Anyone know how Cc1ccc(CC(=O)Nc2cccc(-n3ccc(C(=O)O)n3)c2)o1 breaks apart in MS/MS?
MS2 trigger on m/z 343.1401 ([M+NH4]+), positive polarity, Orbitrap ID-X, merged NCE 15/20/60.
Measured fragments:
[326.114]=945 = C17H16N3O4+;
[308.103]=46 = C17H14N3O3+;
[257.139]=72;
[230.056]=187 = C11H8N3O3+;
[214.061]=30 = C11H8N3O2+;
[201.077]=43;
[186.066]=77 = C10H8N3O+;
[171.055]=28 = C10H7N2O+;
[142.052]=25 = C9H6N2+;
[131.060]=31;
[121.028]=23 = C7H5O2+;
[95.049]=1000 = C6H7O+;
[67.054]=45 = C5H7+;
[65.038]=21 = C5H5+;
[43.018]=36 = C2H3O+
